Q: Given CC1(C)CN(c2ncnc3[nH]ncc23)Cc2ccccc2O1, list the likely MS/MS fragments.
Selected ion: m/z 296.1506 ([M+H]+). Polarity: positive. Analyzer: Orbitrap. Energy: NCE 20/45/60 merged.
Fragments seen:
55.054	21	C4H7+
72.081	13	C4H10N+
82.065	3	C5H8N+
109.051	15
121.051	4	C5H5N4+
135.067	5
136.062	8	C5H6N5+
148.062	3	C6H6N5+
149.082	14
163.098	5
190.109	100	C9H12N5+
296.151	93	C16H18N5O+
